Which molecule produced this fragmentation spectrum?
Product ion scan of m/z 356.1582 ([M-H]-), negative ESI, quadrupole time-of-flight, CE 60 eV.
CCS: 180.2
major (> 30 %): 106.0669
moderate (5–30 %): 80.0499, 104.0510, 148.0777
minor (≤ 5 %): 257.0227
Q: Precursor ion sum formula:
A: C17H21F3N3O2-
Q: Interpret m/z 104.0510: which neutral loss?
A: C10H15F3N2O2
Q: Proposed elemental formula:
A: C17H22F3N3O2
Q: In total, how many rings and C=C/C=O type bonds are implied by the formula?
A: 7
Q: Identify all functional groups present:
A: amide, tertiary amine, benzene ring, pyrrolidine, trifluoromethyl
Q: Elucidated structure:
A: CC(=O)Nc1ccc(C)c(C(=O)NCC2CCN(CC(F)(F)F)C2)c1
